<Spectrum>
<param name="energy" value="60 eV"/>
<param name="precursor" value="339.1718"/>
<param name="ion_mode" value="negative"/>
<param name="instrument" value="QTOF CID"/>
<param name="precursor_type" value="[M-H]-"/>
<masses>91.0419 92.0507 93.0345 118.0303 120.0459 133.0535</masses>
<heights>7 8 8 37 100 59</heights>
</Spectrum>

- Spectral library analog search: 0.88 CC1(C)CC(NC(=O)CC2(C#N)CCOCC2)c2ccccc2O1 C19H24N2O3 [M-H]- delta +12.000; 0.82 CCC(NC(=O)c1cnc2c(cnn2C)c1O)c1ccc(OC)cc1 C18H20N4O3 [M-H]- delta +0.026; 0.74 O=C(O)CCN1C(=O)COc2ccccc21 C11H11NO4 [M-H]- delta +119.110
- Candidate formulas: C20H24N2O3 (+1.1 ppm), C15H33ClN2S2 (+5.0 ppm), C10H22F6N6 (-5.7 ppm), C20H27ClF2 (+6.3 ppm); 42 CHNOPSFCl formulas within 10 ppm
- Which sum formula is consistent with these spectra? C20H24N2O3
- What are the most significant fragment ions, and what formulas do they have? 133.0535 C8H7NO-, 120.0459 C7H6NO-, 118.0303 C7H4NO-, 93.0345 C6H5O-, 92.0507 C6H6N-
- Deduced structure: C(C)(=O)Nc1ccc(C(=O)NC(c2ccc(OC)cc2)C(C)C)cc1
